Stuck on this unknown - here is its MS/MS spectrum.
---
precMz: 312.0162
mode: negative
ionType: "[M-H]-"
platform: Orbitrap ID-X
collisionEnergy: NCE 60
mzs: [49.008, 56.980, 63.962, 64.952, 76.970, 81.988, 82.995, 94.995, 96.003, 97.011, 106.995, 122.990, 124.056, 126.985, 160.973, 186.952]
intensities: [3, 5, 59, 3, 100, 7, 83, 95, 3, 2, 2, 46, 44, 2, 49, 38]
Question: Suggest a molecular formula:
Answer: C13H12FNO3S2
Question: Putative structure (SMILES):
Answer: Cc1ccc(F)cc1NC(=O)CS(=O)(=O)c1cccs1
